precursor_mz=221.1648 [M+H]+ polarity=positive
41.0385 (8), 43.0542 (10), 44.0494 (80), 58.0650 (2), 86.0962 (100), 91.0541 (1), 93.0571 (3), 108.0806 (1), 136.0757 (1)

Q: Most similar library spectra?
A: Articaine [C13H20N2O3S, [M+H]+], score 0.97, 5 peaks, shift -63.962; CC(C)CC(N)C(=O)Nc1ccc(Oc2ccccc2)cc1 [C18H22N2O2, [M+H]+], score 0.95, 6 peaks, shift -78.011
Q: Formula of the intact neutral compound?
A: C13H20N2O
Q: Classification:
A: Carboxylic acids and derivatives / Amino acids, peptides, and analogues
Q: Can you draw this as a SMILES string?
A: CCCNC(C)C(=O)Nc1ccccc1C
Q: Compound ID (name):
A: prilocaine
Q: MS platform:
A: Orbitrap ID-X
Q: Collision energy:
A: 60% (normalized)
